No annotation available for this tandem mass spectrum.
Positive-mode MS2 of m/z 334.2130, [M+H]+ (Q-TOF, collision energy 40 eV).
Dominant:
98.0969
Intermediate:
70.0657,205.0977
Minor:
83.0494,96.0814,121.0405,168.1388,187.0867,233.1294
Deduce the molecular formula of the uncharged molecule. C18H27N3O3
Which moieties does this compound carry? ester, tertiary amine, aniline nitrogen, pyridine, piperidine
Deduced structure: CCOC(=O)c1cccnc1NC1CCN(CC2CCOC2)CC1
